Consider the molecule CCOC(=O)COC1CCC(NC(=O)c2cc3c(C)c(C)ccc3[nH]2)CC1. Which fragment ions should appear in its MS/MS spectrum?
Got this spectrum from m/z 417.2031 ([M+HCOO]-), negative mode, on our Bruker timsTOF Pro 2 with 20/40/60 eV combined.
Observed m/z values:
- 371.198 100 "C21H27N2O4-"
- 267.151 10 "C17H19N2O-"
- 187.088 6 "C11H11N2O-"
- 144.082 46 "C10H10N-"
